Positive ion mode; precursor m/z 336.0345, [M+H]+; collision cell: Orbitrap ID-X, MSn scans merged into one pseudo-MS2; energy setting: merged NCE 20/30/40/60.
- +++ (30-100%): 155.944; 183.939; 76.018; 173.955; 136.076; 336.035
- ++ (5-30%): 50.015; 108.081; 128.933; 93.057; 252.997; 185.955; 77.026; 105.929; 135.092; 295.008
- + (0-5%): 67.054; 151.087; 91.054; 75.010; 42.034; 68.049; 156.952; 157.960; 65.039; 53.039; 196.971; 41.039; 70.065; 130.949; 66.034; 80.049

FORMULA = C14H14BrN3O2
GROUPS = amide; pyridine; pyrrolidine; aryl bromide
SMILES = Cc1cc(C2CCCN2C(=O)c2cncc(Br)c2)on1
